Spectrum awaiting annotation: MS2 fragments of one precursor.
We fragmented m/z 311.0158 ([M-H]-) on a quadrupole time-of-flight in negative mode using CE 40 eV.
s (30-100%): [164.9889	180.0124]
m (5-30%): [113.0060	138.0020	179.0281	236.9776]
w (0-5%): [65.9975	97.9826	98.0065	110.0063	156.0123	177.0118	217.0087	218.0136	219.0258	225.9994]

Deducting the [M-H]- adduct from the precursor gives 311.0158 + 1.0073 = 312.0231 Da.
Within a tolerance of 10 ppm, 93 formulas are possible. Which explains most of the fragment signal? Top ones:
C8H8F3N4O4P -1.4 ppm, 100%
C12H7ClF2N4O2 +1.7 ppm, 100%
C11H7F2N4O3P +2.2 ppm, 100%
C12H12N2O4S2 -2.5 ppm, 100%
Candidate C12H12N2O4S2 preferred (-2.5 ppm, RDBE 8); candidates such as C8H8F3N4O4P achieve the same coverage only with more heteroatom kinds.
So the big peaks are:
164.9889 C7H3NO2S-, loss of C5H8NO2S
156.0123 C6H6NO2S-, loss of C6H5NO2S
138.0020 C6H4NOS-, loss of C6H7NO3S
113.0060 C5H5OS-, loss of C7H6N2O3S
97.9826 C4H2OS-, loss of C8H9N2O3S
Putative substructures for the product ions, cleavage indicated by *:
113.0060 *c1cc(OC)cs1
97.9826 *Oc1csc(*)c1
We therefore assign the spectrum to COc1csc(C(=O)NCCc2nc(C(=O)O)cs2)c1, a compound of formula C12H12N2O4S2.
Positional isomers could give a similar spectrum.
